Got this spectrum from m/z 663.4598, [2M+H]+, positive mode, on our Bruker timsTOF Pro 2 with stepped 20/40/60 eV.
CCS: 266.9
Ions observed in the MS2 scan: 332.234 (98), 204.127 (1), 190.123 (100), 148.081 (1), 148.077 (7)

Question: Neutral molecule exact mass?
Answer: 331.2260
Question: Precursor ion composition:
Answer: C38H59N6O4+
Question: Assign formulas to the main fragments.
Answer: 332.234 C19H30N3O2+, 190.123 C12H16NO+, 148.077 C9H10NO+
Question: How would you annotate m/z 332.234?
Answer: C19H30N3O2+
Question: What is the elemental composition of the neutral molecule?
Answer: C19H29N3O2
Question: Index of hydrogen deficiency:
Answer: 7
Question: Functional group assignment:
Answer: amide; lactam; aniline nitrogen; benzene ring
Question: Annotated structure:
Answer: CCN(c1ccc(C(=O)NC(C)CN2CCCC2=O)cc1)C(C)C
Question: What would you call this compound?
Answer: 4-[ethyl(propan-2-yl)amino]-N-[1-(2-oxopyrrolidin-1-yl)propan-2-yl]benzamide
